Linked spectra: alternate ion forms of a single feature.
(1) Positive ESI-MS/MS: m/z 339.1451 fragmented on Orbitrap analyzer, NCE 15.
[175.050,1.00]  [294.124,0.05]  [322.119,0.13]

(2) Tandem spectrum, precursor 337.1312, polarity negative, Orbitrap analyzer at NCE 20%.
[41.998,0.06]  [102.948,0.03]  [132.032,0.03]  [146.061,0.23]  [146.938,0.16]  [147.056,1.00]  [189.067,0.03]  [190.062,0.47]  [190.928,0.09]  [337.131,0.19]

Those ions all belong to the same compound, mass 338.1378 from 339.1451 as [M+H]+, 338.1385 from 337.1312 as [M-H]-.
Formula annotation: C18H18N4O3
Major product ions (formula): from the [M+H]+ precursor, 322.119 C18H16N3O3+, 294.124 C17H16N3O2+, 175.050 C9H7N2O2+
Tentative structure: COc1ccn2ncc(C(=O)NC(Cc3ccccc3)C(N)=O)c2c1
